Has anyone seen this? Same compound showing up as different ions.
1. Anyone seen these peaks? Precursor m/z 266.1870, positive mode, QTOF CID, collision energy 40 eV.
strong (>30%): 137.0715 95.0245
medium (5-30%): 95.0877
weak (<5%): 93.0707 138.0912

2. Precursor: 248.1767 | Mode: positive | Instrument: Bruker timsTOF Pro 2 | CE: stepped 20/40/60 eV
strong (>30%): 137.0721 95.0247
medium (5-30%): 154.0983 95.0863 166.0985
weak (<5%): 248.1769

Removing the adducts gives 265.1797 from 266.1870 as [M+H]+, 265.1800 from 248.1767 as [M+H-H2O]+.
formula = C14H23N3O2
fragments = from the [M+H]+ precursor, 137.0715 C7H9N2O+, 95.0245 C4H3N2O+
smiles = CC1CCCC1(O)CNC(=O)c1ccn(C(C)C)n1
